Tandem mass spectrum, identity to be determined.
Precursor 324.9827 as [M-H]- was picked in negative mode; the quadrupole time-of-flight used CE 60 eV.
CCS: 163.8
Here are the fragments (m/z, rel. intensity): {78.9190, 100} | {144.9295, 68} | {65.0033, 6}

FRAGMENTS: 144.9295 C4H2BrO-, 78.9190 Br-, 65.0033 C4HO-
DIAGNOSTIC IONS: 78.9190 = bromide
FORMULA: C12H11BrN2O4
GROUPS: amide; imide; furan; aryl bromide
SMILES: O=C1CC(N(C(=O)c2occc2Br)C2CC2)C(=O)N1
